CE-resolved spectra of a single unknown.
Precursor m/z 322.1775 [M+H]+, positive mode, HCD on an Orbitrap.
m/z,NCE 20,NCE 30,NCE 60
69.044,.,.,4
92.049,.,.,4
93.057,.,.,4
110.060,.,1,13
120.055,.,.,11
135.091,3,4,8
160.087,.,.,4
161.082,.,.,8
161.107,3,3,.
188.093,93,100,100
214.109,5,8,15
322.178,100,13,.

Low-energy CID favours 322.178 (C17H20N7+), whereas high-energy CID favours 188.093 (C9H10N5+).
Fragments: 214.109 C11H12N5+, 188.093 C9H10N5+, 120.055 C6H6N3+
Formula: C17H19N7
Smiles: c1ccc(CN2CCN(c3ccc(-n4cccn4)nn3)CC2)nc1
